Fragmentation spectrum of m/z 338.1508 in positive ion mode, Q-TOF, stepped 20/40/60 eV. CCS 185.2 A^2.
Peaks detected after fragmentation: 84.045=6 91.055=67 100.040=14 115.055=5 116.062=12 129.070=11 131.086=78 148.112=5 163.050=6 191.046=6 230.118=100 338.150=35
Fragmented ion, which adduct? [M+H]+
Which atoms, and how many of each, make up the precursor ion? C19H20N3O3+
Determine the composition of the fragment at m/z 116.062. C9H8+
Name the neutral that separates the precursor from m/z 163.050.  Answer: C11H13NO
Do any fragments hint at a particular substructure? 91.055 = benzyl/tropylium
Which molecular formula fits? C19H19N3O3
Substructures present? amide, benzene ring, pyrrolidine, furan
Identify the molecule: 3-[3-(furan-3-yl)-1,2,4-oxadiazol-5-yl]-1-(3-phenylpyrrolidin-1-yl)propan-1-one
Which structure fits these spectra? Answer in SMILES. O=C(CCc1nc(-c2ccoc2)no1)N1CCC(c2ccccc2)C1
